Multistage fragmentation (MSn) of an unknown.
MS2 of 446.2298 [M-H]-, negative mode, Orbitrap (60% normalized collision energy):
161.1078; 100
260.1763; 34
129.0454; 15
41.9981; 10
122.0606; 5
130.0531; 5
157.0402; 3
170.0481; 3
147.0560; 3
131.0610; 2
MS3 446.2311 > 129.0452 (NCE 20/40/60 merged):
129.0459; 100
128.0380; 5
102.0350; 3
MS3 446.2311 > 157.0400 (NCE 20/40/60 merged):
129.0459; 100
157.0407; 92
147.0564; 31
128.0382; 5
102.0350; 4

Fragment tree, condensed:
C24H28N7O2- -(C16H23N5O2)-> C8H5N2-
1. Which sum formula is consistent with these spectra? C24H29N7O2
2. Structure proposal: CCCC(NC(=O)Cc1ccc(-n2cnnn2)cc1)C(=O)Nc1cccc(N2CCCC2)c1
